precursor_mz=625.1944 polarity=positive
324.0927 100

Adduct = [2M+Na]+
Formula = C16H13F2N3O
Precursor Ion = C32H26F4N6NaO2+
Instrument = Bruker timsTOF Pro 2
Collision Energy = 20/40/60 eV combined
Ccs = 227.0
